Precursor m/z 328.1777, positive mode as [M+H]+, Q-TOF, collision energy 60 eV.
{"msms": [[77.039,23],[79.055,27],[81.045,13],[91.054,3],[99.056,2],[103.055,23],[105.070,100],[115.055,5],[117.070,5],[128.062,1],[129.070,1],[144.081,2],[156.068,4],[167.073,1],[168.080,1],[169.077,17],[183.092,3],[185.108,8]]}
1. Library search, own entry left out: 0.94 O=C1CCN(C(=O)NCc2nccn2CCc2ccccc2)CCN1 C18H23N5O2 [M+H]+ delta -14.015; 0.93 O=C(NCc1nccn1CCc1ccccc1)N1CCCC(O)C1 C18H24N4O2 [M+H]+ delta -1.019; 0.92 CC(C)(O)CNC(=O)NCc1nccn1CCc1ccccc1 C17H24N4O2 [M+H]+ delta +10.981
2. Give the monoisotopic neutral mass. 327.1695
3. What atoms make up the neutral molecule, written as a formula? C17H21N5O2
4. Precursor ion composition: C17H22N5O2+
5. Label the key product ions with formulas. 105.070 C8H9+, 103.055 C8H7+, 79.055 C6H7+
6. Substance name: 3-oxo-N-{[1-(2-phenylethyl)-1H-imidazol-2-yl]methyl}piperazine-1-carboxamide
7. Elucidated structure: O=C1CN(C(=O)NCc2nccn2CCc2ccccc2)CCN1
